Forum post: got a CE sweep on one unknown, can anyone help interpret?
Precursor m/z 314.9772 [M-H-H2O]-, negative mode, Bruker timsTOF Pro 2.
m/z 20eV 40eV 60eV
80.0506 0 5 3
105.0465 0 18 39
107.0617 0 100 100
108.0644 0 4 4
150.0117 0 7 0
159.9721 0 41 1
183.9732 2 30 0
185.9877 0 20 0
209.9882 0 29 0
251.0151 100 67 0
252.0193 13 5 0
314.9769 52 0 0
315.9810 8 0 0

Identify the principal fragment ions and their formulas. 107.0617 C6H7N2-; 105.0465 C6H5N2-
What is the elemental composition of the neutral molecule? C12H12Cl2N2O3S
Structure, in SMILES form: CN(C1(C#N)CCOC1)S(=O)(=O)c1ccc(Cl)c(Cl)c1
